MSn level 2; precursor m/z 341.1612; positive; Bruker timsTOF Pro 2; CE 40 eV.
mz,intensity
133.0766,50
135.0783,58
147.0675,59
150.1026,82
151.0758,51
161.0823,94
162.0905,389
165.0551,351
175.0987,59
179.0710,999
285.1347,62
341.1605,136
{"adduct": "[M+H]+", "formula": "C18H20N4O3", "groups": "methoxy, aniline nitrogen, benzene ring, pyridine, pyrazole", "smiles": "COc1cc(CNc2cnc3c(c2)c(C)nn3C)cc2c1OCCO2"}
